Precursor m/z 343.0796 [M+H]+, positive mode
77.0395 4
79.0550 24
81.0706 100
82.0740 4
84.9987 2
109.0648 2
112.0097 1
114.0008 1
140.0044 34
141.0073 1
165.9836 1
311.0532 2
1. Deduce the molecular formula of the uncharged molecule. C14H18N2O4S2
2. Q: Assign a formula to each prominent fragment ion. 81.0706 C6H9+; 79.0550 C6H7+; 77.0395 C6H5+
3. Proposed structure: o1nc(-c2ccsc2S(C)(=O)=O)nc1C1CCCC(OC)C1
4. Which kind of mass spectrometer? Bruker timsTOF Pro 2
5. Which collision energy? 40 eV
